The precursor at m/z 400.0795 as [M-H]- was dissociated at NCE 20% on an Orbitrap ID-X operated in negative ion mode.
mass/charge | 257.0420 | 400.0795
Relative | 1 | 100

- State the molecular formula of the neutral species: C19H19N3O3S2
- Which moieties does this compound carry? amide, sulfonamide, benzene ring, indole, piperidine, pyrrolidine, thiophene
- Which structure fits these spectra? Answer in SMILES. O=C(c1ccc2cc[nH]c2c1)N1CC2CC1CC2NS(=O)(=O)c1cccs1
